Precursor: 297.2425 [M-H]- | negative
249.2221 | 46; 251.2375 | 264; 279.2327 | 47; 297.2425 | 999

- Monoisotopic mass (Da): 298.2508
- Possible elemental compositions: C18H34O3 (-3.4 ppm)
- Empirical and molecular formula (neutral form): C18H34O3
- Precursor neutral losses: H2O (water) to 279.2327, CH2O2 (formic acid (or H2O + CO)) to 251.2375
- Proposed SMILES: CCCCCCCCC=CCCCCCCC(O)C(=O)O
- Identified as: 2-hydroxyoleic acid
- Instrument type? Orbitrap ID-X, MSn scans merged into one pseudo-MS2
- Collision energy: merged NCE 20/40/45/60
